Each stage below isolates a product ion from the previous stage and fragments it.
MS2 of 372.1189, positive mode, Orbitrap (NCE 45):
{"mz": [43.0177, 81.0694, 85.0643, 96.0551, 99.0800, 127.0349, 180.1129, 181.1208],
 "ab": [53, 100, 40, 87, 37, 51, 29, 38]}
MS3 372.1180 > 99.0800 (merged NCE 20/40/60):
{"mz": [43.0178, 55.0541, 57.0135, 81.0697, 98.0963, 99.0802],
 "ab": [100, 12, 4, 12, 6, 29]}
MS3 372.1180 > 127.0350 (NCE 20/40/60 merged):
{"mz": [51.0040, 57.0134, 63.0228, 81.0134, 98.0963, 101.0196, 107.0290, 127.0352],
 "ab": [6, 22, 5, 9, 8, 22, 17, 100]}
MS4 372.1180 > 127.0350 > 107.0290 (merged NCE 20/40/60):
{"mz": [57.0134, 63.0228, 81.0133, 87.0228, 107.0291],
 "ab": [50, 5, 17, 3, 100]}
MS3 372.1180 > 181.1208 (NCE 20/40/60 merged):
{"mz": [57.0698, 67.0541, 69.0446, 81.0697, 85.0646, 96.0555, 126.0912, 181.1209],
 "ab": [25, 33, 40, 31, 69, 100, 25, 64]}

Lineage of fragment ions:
C16H20F2N3O3S+ -(C10H9F2N3O2S)-> C6H11O+
C16H20F2N3O3S+ -(C9H15N3O3S)-> C7H5F2+ -(FH)-> C7H4F+
C16H20F2N3O3S+ -(C7H5F2O2S)-> C9H15N3O+
1. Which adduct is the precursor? [M+H]+
2. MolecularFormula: C16H19F2N3O3S
3. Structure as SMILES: O=S(=O)(Cc1cc(F)ccc1F)Nc1cnn(CC2CCCCO2)c1
